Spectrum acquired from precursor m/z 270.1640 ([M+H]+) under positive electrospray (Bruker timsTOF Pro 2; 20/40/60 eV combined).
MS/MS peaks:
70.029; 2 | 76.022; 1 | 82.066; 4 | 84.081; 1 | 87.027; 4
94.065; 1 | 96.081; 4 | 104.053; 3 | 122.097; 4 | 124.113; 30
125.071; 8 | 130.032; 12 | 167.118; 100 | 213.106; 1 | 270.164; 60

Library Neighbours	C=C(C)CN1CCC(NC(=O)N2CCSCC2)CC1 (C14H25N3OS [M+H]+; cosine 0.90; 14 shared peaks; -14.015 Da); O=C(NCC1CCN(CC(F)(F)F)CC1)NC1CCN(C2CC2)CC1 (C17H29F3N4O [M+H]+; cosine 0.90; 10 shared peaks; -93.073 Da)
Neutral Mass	269.1562
Formula	C13H23N3OS
Precursor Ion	C13H24N3OS+
Fragments	167.118 C9H15N2O+; 130.032 C5H8NOS+; 124.113 C8H14N+
Smiles	C=CCN1CCC(NC(=O)N2CCSCC2)CC1
